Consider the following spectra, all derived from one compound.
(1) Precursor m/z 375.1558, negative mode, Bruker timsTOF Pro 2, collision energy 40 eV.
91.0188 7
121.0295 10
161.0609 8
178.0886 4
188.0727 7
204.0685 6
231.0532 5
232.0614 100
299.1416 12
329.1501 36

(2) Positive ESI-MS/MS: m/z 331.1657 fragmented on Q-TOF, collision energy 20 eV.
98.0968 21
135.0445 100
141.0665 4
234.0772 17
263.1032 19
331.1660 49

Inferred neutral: 330.1576 from 375.1558 as [M+HCOO]-; 330.1584 from 331.1657 as [M+H]+
{"formula": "C18H22N2O4", "fragments": "from the [M+HCOO]- precursor, 329.1501 C18H21N2O4-; 299.1416 C17H19N2O3-; 232.0614 C12H10NO4-; 161.0609 C10H9O2-; 121.0295 C7H5O2-", "smiles": "O=C(NCc1cccc2c1OCO2)C1CC(=O)N(C2CCCC2)C1"}
